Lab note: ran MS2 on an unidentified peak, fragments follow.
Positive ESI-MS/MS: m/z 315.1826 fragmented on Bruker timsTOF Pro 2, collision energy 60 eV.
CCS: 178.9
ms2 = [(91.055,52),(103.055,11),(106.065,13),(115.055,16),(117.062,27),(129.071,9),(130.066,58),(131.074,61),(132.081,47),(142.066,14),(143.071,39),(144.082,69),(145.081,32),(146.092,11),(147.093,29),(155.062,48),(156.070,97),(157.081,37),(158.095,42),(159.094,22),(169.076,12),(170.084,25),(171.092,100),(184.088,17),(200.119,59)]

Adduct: [M+H]+. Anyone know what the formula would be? C17H22N4O2. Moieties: amide, aniline nitrogen, benzene ring, morpholine, pyrazole. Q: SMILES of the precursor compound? Cc1ccc(-n2nc(NCC(=O)N3CCOCC3)cc2C)cc1. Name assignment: 2-{[5-methyl-1-(4-methylphenyl)-1H-pyrazol-3-yl]amino}-1-(morpholin-4-yl)ethan-1-one.
